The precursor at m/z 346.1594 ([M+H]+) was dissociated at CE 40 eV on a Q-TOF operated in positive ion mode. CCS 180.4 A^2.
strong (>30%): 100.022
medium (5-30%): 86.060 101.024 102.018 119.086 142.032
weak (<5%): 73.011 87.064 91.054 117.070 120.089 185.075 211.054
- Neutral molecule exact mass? 345.1511
- Formula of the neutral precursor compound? C18H23N3O2S
- Give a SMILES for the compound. N(Cc1ccccc1CC)C(=O)N1CCOCC1c1nc(C)cs1
